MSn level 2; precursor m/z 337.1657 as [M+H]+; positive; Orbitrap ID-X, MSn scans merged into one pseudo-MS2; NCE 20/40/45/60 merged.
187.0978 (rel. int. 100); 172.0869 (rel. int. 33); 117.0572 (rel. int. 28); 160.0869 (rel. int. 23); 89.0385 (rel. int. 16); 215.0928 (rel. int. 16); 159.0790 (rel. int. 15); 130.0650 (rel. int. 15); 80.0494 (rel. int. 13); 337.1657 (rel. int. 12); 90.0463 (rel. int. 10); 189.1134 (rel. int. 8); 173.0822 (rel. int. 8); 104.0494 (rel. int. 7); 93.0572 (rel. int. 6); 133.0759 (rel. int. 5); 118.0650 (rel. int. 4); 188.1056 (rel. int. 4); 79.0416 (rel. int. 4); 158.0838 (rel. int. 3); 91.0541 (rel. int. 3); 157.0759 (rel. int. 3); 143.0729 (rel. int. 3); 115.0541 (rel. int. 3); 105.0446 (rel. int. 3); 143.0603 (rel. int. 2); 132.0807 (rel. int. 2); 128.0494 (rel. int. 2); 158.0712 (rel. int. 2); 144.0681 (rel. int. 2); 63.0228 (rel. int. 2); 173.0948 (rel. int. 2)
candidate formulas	C15H25FO7 (0.0 ppm), C19H20N4O2 (-0.6 ppm), C14H23F3N4S (-3.4 ppm), C16H21FN4O3 (-4.0 ppm), C16H26F2O3S (+4.0 ppm); 22 CHNOPSFCl formulas within 5 ppm
formula	C19H20N4O2
fragments	187.0978 C10H11N4+, 172.0869 C10H10N3+, 160.0869 C9H10N3+, 117.0572 C8H7N+, 89.0385 C7H5+
smiles	CCOc1ccccc1C(=O)NCc1cc(-c2ccncc2)nn1C
